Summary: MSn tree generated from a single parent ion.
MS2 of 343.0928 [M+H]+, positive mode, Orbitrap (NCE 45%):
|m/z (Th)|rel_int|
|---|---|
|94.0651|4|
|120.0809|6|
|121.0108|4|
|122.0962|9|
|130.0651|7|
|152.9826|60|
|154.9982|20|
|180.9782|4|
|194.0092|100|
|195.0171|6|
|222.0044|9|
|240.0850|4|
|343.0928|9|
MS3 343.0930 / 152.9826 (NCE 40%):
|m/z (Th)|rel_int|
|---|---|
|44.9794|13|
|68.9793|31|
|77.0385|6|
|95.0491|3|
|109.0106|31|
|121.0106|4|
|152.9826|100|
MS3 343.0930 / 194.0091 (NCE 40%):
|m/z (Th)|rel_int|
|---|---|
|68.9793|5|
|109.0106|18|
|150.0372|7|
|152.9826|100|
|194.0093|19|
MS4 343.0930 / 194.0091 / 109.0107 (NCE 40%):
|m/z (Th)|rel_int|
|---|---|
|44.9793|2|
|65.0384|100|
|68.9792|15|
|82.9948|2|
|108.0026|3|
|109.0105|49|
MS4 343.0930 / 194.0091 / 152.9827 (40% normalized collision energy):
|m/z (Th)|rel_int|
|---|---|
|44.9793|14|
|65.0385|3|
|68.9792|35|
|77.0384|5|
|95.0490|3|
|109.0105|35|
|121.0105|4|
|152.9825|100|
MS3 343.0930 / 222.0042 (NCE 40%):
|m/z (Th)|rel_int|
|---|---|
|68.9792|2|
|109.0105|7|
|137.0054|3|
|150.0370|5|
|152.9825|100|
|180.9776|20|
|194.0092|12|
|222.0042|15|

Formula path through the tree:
C18H19N2OS2+, minus C9H11NO gives C9H8NS2+, minus C2H3N gives C7H5S2+
C18H19N2OS2+, minus C8H11N gives C10H8NOS2+
Give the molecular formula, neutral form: C18H18N2OS2
Q: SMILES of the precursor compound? C(C(=O)Nc1ccccc1CC)c1sc(C)nc1-c1cccs1
